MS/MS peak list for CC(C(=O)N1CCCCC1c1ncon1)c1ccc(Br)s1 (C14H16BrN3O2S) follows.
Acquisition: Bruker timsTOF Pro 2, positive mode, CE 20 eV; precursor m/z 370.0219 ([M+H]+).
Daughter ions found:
84.0819:36[C5H10N+] 154.0983:100[C7H12N3O+] 188.9377:59[C6H6BrS+] 300.0061:30[C12H15BrNOS+] 370.0234:41[C14H17BrN3O2S+]
